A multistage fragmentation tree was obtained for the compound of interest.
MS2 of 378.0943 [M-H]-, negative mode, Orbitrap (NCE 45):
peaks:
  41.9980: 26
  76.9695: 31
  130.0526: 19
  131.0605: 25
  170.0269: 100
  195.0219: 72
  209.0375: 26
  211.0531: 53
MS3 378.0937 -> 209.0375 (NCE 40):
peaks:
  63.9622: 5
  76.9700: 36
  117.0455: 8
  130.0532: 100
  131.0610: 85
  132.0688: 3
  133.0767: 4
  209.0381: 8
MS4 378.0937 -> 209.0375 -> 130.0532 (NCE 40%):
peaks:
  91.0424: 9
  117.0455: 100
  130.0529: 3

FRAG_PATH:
C17H20N3O3S2- -(C8H11NOS)-> C9H9N2O2S- -(CH3O2S)-> C8H6N2-
1. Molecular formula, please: C17H21N3O3S2
2. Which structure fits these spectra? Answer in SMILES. CCCc1cc(C(=O)NN=C(C)c2ccc(NS(C)(=O)=O)cc2)cs1
